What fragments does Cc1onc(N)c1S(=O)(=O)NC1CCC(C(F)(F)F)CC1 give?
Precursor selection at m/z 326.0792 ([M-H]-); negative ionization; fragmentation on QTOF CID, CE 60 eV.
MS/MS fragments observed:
63.9620:100[O2S-] 64.9694:79[HO2S-] 68.9947:77[CF3-] 96.0300:14 102.0340:36 104.0498:52 122.0402:66 124.0573:41[C7H7FN-] 144.0631:54[C7H8F2N-] 151.0696:18 191.0801:38 229.0798:13
CCS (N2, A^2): 165.2
